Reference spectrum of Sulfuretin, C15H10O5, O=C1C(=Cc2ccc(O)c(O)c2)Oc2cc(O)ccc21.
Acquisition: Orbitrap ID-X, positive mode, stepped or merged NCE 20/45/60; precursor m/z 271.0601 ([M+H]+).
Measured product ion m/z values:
81.0333(5%) = C5H5O+
89.0384(4%) = C7H5+
105.0333(3%) = C7H5O+
115.0541(3%)
137.0231(27%) = C7H5O3+
141.0697(9%)
161.0232(3%) = C9H5O3+
169.0648(7%)
181.0647(2%) = C13H9O+
187.0753(2%)
197.0597(10%) = C13H9O2+
201.0545(2%)
215.0704(14%) = C13H11O3+
225.0548(15%) = C14H9O3+
253.0496(4%) = C15H9O4+
271.0602(100%) = C15H11O5+
